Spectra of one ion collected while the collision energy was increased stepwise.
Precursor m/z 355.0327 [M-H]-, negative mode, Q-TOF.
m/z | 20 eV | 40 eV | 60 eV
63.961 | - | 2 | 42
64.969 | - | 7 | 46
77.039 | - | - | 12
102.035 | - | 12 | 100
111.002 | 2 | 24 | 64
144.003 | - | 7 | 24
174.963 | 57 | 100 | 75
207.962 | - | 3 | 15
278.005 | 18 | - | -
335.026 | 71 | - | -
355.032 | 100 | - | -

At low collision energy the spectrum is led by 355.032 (C15H13ClFN2O3S-); at high energy, 102.035 (C7H4N-) takes over.
What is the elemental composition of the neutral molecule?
C15H14ClFN2O3S
Annotation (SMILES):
CNC(=O)c1cccc(CNS(=O)(=O)c2cccc(Cl)c2F)c1
So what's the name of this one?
3-[(3-chloro-2-fluorobenzenesulfonamido)methyl]-N-methylbenzamide
